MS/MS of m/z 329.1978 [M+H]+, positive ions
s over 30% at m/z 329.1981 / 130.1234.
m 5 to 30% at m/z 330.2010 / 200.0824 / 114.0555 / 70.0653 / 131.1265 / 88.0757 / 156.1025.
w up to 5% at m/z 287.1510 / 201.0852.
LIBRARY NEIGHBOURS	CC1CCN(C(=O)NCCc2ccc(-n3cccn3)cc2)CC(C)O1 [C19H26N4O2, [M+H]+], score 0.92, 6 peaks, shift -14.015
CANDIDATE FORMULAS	C18H24N4O2 (+1.8 ppm), C15H28ClF3N2 (+3.7 ppm), C11H21FN10O (+6.5 ppm); 29 CHNOPSFCl formulas within 10 ppm
FORMULA	C18H24N4O2
PRECURSOR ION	C18H25N4O2+
SMILES	C(C)(C)OC1CCN(C(=O)Nc2nn(C)cc2-c2ccccc2)C1
INSTRUMENT	Bruker timsTOF Pro 2
COLLISION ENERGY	20 eV
CCS	183.5
